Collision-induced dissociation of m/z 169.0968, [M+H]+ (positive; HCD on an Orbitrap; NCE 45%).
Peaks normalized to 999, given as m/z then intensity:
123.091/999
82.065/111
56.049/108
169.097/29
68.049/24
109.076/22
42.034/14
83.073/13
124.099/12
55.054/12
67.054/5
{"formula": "C8H12N2O2", "smiles": "Cc1nn(C)c(C)c1CC(=O)O"}
